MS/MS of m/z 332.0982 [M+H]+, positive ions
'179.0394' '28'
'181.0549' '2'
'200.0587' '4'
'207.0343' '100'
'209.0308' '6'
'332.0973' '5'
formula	C15H14FN5OS
fragments	207.0343 C8H7N4OS+
name	N-(5-fluoro-2-methylphenyl)-2-(9H-purin-6-ylsulfanyl)propanamide
smiles	c1(NC(=O)C(C)Sc2ncnc3[nH]cnc23)cc(F)ccc1C
instrument	Bruker timsTOF Pro 2
collision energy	20 eV
ccs	177.2
